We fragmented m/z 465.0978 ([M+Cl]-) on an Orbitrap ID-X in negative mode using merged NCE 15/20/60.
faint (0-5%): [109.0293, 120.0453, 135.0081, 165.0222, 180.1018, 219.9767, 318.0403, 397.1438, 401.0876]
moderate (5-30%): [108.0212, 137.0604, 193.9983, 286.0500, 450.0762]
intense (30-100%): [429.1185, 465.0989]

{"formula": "C20H22ClF3N2O3", "smiles": "CCOc1cccc(OCCN(C)C)c1C(=O)Nc1ccc(Cl)c(C(F)(F)F)c1"}
